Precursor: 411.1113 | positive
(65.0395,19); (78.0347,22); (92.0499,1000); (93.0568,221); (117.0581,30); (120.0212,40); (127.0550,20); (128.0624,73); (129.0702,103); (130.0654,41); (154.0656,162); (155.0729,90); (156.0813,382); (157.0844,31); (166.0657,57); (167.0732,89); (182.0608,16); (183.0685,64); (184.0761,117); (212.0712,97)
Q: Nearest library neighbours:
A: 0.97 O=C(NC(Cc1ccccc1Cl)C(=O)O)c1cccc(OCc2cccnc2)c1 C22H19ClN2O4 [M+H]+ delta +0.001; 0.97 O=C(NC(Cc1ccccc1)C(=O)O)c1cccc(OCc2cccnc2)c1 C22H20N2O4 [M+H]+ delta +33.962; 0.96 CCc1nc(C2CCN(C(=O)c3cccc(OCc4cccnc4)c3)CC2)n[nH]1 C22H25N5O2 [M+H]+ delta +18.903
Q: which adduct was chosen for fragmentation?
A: [M+H]+
Q: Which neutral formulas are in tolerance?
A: C22H19ClN2O4 (+1.7 ppm), C14H29Cl2FN2O2S2 (+2.1 ppm), C18H12F2N8O2 (-2.7 ppm), C12H23ClN8O2S2 (-8.2 ppm); 227 CHNOPSFCl formulas within 10 ppm
Q: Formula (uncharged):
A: C22H19ClN2O4
Q: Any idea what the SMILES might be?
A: O=C(NC(Cc1cccc(Cl)c1)C(=O)O)c1cccc(OCc2cccnc2)c1
Q: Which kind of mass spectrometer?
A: Bruker timsTOF Pro 2
Q: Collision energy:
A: 60 eV
Q: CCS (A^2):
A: 186.0
